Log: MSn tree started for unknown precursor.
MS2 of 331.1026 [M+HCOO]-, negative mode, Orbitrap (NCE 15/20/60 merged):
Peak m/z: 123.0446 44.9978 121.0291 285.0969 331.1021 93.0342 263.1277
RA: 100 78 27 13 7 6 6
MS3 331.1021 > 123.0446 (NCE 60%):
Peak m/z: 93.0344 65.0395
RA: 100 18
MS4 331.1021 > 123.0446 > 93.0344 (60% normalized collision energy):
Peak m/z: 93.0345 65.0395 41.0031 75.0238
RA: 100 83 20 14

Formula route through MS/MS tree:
C14H19O9- -(C7H12O7)-> C7H7O2- -(CH2O)-> C6H5O-
So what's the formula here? C13H18O7. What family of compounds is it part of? Organic oxygen compounds > Organooxygen compounds > Carbohydrates and carbohydrate conjugates. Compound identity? salicin. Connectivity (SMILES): OCc1ccccc1OC1OC(CO)C(O)C(O)C1O.
